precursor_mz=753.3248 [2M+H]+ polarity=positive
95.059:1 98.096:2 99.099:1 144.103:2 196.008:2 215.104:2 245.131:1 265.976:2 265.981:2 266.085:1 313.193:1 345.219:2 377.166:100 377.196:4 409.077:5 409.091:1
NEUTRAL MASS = 376.1569
FORMULA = C18H24N4O3S
PRECURSOR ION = C36H49N8O6S2+
RDBE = 9
SMILES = C(=O)(NCc1c[nH]nc1C)c1ccc(S(=O)(=O)N2CCC(C)CC2)cc1
INSTRUMENT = Bruker timsTOF Pro 2
COLLISION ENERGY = 20/40/60 eV combined
CCS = 266.8
